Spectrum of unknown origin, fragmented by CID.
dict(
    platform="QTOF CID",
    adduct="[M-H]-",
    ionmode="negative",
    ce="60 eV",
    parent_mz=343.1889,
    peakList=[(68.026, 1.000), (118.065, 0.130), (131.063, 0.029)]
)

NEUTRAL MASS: 344.1961
PRECURSOR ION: C17H23N6O2-
FRAGMENTS: 118.065 C8H8N-; 68.026 C2H2N3-
FORMULA: C17H24N6O2
RDBE: 9
GROUPS: amide, urea, benzene ring
SMILES: CC(C)CC(NC(N)=O)C(=O)NCc1ccc(Cn2cncn2)cc1
